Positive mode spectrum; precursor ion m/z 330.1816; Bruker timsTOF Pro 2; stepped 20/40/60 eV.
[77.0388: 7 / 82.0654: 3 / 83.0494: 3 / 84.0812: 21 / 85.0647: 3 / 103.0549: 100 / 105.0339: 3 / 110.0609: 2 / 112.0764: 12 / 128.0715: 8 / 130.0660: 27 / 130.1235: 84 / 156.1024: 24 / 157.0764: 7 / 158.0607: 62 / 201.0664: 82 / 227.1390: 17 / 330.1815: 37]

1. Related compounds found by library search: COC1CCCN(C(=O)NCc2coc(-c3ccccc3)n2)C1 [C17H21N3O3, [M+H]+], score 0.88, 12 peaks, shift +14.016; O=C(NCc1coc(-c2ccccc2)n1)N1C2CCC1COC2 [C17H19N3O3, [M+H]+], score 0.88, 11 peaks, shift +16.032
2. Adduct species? [M+H]+
3. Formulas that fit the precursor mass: C18H23N3O3 (+1.2 ppm), C17H28ClNO3 (-4.4 ppm), C18H26ClF2N (+6.5 ppm), C14H19N9O (+9.3 ppm); 36 CHNOPSFCl formulas within 10 ppm
4. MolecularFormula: C18H23N3O3
5. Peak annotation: 201.0664 C11H9N2O2+; 158.0607 C10H8NO+; 156.1024 C8H14NO2+; 130.1235 C7H16NO+; 130.0660 C9H8N+; 128.0715 C6H10NO2+; 112.0764 C6H10NO+; 84.0812 C5H10N+
6. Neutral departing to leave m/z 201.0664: C7H15NO
7. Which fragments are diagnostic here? 77.0388 = phenyl
8. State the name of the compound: 3-(ethoxymethyl)-N-[(2-phenyl-1,3-oxazol-4-yl)methyl]pyrrolidine-1-carboxamide
9. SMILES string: CCOCC1CCN(C(=O)NCc2coc(-c3ccccc3)n2)C1
